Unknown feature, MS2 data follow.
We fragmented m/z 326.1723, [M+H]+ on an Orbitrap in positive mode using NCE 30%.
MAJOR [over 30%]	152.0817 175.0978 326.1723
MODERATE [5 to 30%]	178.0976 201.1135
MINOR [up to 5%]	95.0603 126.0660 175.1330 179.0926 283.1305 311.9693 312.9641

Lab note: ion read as [M+H]+, so M = 326.1723 - 1.0073 = 325.1650 Da.
Mass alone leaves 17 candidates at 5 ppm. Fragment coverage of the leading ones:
C8H20F5N7O +0.2 ppm, 7%
C16H19N7O -0.3 ppm, 99%
C13H20FN7O2 -3.8 ppm, 99%
C15H23N3O5 +3.9 ppm, 37%
Candidate C16H19N7O preferred (-0.3 ppm, RDBE 11); candidates such as C13H20FN7O2 achieve the same coverage only with more heteroatom kinds.
Which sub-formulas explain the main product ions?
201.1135 C11H13N4+, loss of C5H7N3O
178.0976 C9H12N3O+, loss of C7H8N4
175.0978 C9H11N4+, loss of C7H9N3O
152.0817 C7H10N3O+, loss of C9H10N4
Solution: 4-methoxy-2-(4-{2-methylpyrazolo[1,5-a]pyrazin-4-yl}piperazin-1-yl)pyrimidine (C16H19N7O), SMILES c1cn2nc(C)cc2c(N2CCN(c3nccc(OC)n3)CC2)n1.
